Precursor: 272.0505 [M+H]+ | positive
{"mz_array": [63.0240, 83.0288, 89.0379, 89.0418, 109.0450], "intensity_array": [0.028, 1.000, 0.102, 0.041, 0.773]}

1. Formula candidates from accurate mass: C10H10FN3O3S (+2.0 ppm), C9H9N3O7 (-3.0 ppm), C13H6F5N (+4.4 ppm), C10H13N3O2S2 (-6.3 ppm), C10H13ClF3NS (+8.5 ppm); 35 CHNOPSFCl formulas within 10 ppm
2. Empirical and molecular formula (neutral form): C10H10FN3O3S
3. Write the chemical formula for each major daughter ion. 109.0450 C7H6F+, 89.0379 C7H5+
4. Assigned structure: Cc1cc(F)ccc1S(=O)(=O)Nc1nonc1C
5. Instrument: Bruker timsTOF Pro 2
6. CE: 60 eV
7. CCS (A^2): 154.0
